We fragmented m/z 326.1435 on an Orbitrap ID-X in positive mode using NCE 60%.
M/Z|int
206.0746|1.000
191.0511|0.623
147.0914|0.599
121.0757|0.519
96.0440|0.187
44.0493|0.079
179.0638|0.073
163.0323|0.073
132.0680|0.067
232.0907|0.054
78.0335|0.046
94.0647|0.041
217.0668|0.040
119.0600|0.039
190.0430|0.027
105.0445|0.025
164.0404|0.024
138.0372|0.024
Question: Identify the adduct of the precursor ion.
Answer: [M+H]+
Question: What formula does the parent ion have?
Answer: C17H20N5S+
Question: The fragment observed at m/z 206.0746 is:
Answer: C10H12N3S+
Question: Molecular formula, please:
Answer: C17H19N5S
Question: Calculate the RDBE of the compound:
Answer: 11
Question: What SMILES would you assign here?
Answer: CCc1cc2c(N3CCN(c4ccccn4)CC3)ncnc2s1
